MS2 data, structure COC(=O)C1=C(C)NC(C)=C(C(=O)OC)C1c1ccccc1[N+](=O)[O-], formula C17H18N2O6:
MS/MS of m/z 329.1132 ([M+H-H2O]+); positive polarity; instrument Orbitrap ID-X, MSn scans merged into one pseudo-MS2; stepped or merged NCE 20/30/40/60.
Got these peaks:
big peaks (above 30% of base peak)	284.092 [C16H14NO4+]; 268.097 [C16H14NO3+]; 253.097 [C15H13N2O2+]; 270.100 [C15H14N2O3+]; 329.113 [C17H17N2O5+]
mid-size peaks (5-30%)	152.049; 208.076; 252.065 [C15H10NO3+]; 224.071 [C14H10NO2+]; 236.071 [C15H10NO2+]; 180.081; 196.076; 193.076; 152.062; 153.070; 254.105 [C15H14N2O2+]
